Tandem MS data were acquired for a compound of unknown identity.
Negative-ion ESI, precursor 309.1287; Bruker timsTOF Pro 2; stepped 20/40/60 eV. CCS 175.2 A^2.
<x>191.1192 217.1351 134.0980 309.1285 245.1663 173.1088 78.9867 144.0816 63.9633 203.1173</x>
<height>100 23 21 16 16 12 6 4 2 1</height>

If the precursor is [M-H]-, then M = 309.1287 + 1.0073 = 310.1360 Da.
Mass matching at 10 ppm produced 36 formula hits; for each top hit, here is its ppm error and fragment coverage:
C13H16F2N6O +2.0 ppm, 87%
C15H22N2O3S +2.8 ppm, 100%
C9H23N6O2PS +6.1 ppm, 100%
C8H19FN8O2S +7.8 ppm, 100%
C12H18N6O4 -9.6 ppm, 87%
Coverage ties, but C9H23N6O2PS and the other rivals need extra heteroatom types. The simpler C15H22N2O3S is right (+2.8 ppm; RDBE 6).
The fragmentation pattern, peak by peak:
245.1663 C15H21N2O-, loss of sulfur dioxide (O2S)
217.1351 C13H17N2O-, loss of C2H4O2S
191.1192 C11H15N2O-, loss of C4H6O2S
173.1088 C11H13N2-, loss of C4H8O3S
144.0816 C10H10N-, loss of C5H11NO3S
134.0980 C9H12N-, loss of C6H9NO3S
78.9867 CH3O2S-, loss of C14H18N2O
Matched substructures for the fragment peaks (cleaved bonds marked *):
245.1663 *CCN(CC*)CC(=O)Nc1c(C)cc(C)cc1C
191.1192 *N(*)CC(=O)Nc1c(C)cc(C)cc1C
134.0980 *Nc1c(C)cc(C)cc1C
In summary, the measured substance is c1(NC(=O)CN2CCS(=O)(=O)CC2)c(C)cc(C)cc1C, of composition C15H22N2O3S.
